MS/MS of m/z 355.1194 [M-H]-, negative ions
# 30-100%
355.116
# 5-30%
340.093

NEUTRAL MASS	356.1260
FORMULA	C20H20O6
RDBE	11
CLASS	Phenalenes / Phenalenones
NAME	(+/-)-Deoxyherqueinone
SMILES	Oc1cc(C)c2c3c(c(O)c4c2c1C(=O)C(OC)=C4O)C(C)(C)C(C)O3
INSTRUMENT	Orbitrap ID-X
COLLISION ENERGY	NCE 20%
